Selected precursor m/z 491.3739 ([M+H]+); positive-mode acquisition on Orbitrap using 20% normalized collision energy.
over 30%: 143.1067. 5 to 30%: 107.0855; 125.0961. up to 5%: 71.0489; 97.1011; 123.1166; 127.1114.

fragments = 143.1067 C8H15O2+; 125.0961 C8H13O+; 107.0855 C8H11+
formula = C30H50O5
groups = alcohol, steroid-type tetracycle
smiles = CC(C)(O)C1CCC(C)(C2C(O)CC3(C)C4CC(O)C5C(C)(C)C(O)CCC56CC46CCC23C)O1
name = Cycloastragenol
main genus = Astragalus
